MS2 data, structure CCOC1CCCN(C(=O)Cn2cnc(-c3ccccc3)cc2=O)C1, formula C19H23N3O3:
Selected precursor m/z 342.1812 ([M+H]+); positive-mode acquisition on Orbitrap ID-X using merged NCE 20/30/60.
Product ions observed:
- Intense (above 30% of base peak): 55.0177; 130.1224; 213.0659; 342.1804
- Moderate (5-30%): 82.0650; 84.0806; 98.0963; 203.0812
